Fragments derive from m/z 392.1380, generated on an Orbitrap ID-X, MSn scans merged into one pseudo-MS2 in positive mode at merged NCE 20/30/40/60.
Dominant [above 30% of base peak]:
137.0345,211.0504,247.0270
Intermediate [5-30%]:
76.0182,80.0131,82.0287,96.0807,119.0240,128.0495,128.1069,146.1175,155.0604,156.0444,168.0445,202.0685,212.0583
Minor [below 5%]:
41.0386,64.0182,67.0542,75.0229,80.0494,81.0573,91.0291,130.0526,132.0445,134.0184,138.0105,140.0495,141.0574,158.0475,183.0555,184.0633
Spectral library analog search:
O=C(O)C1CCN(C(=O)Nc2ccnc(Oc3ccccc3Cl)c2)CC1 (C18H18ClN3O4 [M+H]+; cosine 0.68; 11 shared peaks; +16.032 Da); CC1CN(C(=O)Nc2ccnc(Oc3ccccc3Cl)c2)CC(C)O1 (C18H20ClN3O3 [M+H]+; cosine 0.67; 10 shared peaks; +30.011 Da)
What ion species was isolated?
[M+H]+
Formulas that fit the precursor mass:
C12H21F4N5O3S (+1.5 ppm), C19H22ClN3O4 (+2.1 ppm), C10H18F5N9S (-4.8 ppm); 62 CHNOPSFCl formulas within 5 ppm
What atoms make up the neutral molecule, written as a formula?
C19H22ClN3O4
What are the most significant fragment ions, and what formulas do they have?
247.0270 C12H8ClN2O2+; 211.0504 C12H7N2O2+; 155.0604 C10H7N2+; 137.0345 C6H5N2O2+; 128.1069 C7H14NO+; 96.0807 C6H10N+; 82.0287 C4H4NO+; 76.0182 C5H2N+
Structural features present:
alcohol; methoxy; urea; benzene ring; pyridine; piperidine; aryl chloride
Elucidated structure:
COCC1(O)CCN(C(=O)Nc2ccnc(Oc3ccccc3Cl)c2)CC1
